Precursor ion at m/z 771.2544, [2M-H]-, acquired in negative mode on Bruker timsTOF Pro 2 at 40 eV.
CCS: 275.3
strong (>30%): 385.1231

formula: C20H22N2O4S
precursor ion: C40H43N4O8S2-
